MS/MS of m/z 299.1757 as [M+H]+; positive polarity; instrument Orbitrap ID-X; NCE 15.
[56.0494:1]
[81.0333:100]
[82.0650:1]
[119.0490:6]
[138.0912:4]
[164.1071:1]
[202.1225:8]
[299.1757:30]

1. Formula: C18H22N2O2
2. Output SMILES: Cc1ccc(C(=O)N2CCC(NCc3ccco3)CC2)cc1
